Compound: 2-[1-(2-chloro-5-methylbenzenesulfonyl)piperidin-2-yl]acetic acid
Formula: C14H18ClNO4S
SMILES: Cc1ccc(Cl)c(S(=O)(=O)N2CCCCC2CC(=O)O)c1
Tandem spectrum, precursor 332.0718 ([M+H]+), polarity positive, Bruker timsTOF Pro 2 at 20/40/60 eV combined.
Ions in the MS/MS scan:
84.081 66 <C5H10N+>, 89.039 152 <C7H5+>, 99.000 72, 125.016 727 <C7H6Cl+>, 153.022 115
188.978 178 <C7H6ClO2S+>, 272.051 999 <C12H15ClNO2S+>
